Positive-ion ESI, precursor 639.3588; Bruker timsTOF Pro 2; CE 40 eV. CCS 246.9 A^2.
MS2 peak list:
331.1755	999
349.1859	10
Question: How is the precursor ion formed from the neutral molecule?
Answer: [2M+Na]+
Question: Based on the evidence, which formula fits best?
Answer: C15H24N4O3
